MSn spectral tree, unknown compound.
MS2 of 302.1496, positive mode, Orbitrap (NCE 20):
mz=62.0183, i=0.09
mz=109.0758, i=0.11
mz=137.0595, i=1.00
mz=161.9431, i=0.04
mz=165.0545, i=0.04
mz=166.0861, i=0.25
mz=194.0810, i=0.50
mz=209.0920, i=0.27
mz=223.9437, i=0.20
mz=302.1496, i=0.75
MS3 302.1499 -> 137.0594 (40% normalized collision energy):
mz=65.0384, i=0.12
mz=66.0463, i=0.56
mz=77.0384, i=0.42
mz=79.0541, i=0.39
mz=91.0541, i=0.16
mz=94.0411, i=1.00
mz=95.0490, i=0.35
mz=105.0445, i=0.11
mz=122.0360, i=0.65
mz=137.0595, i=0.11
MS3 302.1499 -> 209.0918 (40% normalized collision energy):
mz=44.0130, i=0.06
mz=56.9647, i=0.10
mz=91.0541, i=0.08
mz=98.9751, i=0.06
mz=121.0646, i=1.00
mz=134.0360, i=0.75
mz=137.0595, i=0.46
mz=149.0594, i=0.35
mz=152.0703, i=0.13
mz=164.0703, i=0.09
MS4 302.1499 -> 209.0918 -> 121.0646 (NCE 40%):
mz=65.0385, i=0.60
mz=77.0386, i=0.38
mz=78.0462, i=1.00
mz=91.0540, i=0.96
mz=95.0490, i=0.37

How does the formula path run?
C16H20N3O3+ -(C8H11N3O)-> C8H9O2+
C16H20N3O3+ -(C6H7N)-> C10H13N2O3+ -(C2H4N2O2)-> C8H9O+
1. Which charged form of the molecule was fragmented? [M+H]+
2. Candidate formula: C16H19N3O3
3. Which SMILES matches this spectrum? c1cc(CNCc2cccnc2)c(OCC(N)=O)c(OC)c1
